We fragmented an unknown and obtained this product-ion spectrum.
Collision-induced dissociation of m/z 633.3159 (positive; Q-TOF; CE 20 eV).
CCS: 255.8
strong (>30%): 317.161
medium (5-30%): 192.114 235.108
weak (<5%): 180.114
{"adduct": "[2M+H]+", "fragments": "317.161 C16H21N4O3+; 235.108 C12H15N2O3+; 192.114 C10H14N3O+; 180.114 C9H14N3O+", "formula": "C16H20N4O3", "groups": "amide; lactam; furan; pyrazole", "smiles": "Cc1ccoc1C(=O)NCC1CC(=O)N(C)C1c1cnn(C)c1"}
